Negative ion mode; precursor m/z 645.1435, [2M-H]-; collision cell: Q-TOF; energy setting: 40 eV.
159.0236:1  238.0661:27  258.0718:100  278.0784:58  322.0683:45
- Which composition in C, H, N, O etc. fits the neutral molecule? C11H15F2N3O4S
- Major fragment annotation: 258.0718 C10H13FN3O2S-
- Resolved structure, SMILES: CCn1cc(S(=O)(=O)N2CCC(F)(F)C(C(=O)O)C2)cn1
- Identify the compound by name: 1-[(1-ethyl-1H-pyrazol-4-yl)sulfonyl]-4,4-difluoropiperidine-3-carboxylic acid
